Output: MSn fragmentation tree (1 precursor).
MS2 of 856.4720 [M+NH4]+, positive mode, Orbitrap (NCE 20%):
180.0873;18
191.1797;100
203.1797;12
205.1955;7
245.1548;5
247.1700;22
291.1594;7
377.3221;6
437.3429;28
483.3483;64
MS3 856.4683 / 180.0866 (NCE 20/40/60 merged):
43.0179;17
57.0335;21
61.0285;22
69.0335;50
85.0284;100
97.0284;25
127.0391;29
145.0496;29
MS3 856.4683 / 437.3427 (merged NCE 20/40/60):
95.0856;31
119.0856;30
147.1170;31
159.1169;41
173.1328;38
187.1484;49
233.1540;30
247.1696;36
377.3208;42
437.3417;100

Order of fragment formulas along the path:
C43H70NO16+, minus C13H25NO14 gives C30H45O2+
- Formula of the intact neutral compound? C43H66O16
- Best-matching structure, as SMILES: COC(=O)C1(C)CCC2(C(=O)OC3OC(CO)C(O)C(O)C3O)CCC3(C)C(=CCC4C5(C)CCC(OC6OC(C(=O)O)C(O)C(O)C6O)C(C)(C)C5CCC43C)C2C1
- Where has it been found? Talinum fruticosum, Chenopodium quinoa
